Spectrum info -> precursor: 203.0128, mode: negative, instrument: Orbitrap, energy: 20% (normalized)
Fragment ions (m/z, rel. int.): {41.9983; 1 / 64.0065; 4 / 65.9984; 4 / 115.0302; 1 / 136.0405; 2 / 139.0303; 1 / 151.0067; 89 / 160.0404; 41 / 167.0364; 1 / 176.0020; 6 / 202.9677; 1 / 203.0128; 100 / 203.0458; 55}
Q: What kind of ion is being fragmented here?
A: [M-H]-
Q: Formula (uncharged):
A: C9H5ClN4
Q: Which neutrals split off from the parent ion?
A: CHN (hydrogen cyanide) to 176.0020
Q: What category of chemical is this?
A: Benzene and substituted derivatives / Phenylhydrazines
Q: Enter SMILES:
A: N(N=C(C#N)C#N)c1cccc(Cl)c1
Q: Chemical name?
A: cccp
